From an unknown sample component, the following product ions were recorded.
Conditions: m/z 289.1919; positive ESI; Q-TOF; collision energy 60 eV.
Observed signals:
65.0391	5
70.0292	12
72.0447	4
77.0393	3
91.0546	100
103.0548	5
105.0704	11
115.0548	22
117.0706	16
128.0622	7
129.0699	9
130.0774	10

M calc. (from [M+H]+): 289.1919 - 1.0073 = 288.1846 Da
Within 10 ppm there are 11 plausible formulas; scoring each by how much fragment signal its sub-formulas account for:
C17H24N2O2 +2.9 ppm, 95%
C10H21FN8O +8.3 ppm, 75%
C12H22F2N6 -9.6 ppm, 71%
The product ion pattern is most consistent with C17H24N2O2 (mass error +2.9 ppm, RDBE 7).
Sub-formulas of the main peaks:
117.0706 C9H9+, loss of C8H16N2O2
115.0548 C9H7+, loss of C8H18N2O2
105.0704 C8H9+, loss of C9H16N2O2
91.0546 C7H7+, loss of C10H18N2O2; benzyl/tropylium
70.0292 C3H4NO+, loss of C14H21NO
Portions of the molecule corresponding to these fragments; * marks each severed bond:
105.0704 *C(*)Cc1ccccc1
91.0546 *Cc1ccccc1
What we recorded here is N-(1-cyclopropyl-2-phenylethyl)-3-methylmorpholine-4-carboxamide, with formula C17H24N2O2 and SMILES CC1COCCN1C(=O)NC(Cc1ccccc1)C1CC1.
